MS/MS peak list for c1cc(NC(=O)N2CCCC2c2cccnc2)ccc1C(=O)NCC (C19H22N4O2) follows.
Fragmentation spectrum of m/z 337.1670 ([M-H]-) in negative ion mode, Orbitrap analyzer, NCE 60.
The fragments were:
41.9981 ... 46 CNO-
92.0500 ... 100 C6H6N-
117.0452 ... 12 C7H5N2-
118.0293 ... 33 C7H4NO-
119.0609 ... 17 C7H7N2-
143.0610 ... 13 C9H7N2-
145.0763 ... 29 C9H9N2-
